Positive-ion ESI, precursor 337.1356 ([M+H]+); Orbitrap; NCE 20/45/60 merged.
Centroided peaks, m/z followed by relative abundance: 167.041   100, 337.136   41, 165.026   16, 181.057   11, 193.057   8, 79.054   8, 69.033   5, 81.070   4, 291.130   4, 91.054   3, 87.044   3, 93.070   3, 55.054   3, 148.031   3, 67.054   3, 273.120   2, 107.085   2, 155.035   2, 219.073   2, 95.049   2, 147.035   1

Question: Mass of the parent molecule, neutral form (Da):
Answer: 336.1285
Question: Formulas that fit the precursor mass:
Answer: C17H18F2N2O3 (-0.7 ppm), C10H18F2N8OS (-2.7 ppm), C20H17FN2O2 (+2.7 ppm), C10H15F3N8O2 (+3.9 ppm), C12H21FN4O4S (+4.7 ppm); 32 CHNOPSFCl formulas within 5 ppm
Question: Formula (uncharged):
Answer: C17H18F2N2O3
Question: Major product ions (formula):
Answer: 181.057 C9H7F2N2+; 167.041 C8H5F2N2+; 165.026 C8H3F2N2+
Question: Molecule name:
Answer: (2R,5S)-5-[1-(4-cyano-2,6-difluorophenyl)piperidin-4-yl]oxolane-2-carboxylic acid
Question: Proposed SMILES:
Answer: N#Cc1cc(F)c(N2CCC(C3CCC(C(=O)O)O3)CC2)c(F)c1
